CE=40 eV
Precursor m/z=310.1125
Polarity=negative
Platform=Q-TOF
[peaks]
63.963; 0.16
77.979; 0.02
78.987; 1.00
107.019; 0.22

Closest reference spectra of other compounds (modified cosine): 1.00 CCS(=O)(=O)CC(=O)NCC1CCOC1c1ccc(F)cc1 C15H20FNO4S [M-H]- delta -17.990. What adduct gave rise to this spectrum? [M-H]-. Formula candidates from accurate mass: C15H21NO4S (+2.1 ppm), C16H17N5S (-2.2 ppm), C10H22ClN5O2S (+4.8 ppm), C16H22FNS2 (+6.4 ppm); 35 CHNOPSFCl formulas within 10 ppm. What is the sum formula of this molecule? C15H21NO4S. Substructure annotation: amide, sulfone, benzene ring. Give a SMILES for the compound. CCS(=O)(=O)CC(=O)NCC1CCOC1c1ccccc1.
